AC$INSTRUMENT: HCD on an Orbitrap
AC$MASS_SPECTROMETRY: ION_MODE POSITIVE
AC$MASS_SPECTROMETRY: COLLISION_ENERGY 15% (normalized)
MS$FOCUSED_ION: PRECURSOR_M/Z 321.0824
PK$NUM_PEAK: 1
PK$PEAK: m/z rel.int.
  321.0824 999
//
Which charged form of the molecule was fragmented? [M+H]+
exact_mass_neutral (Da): 320.0750
Which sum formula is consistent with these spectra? C16H17ClN2OS
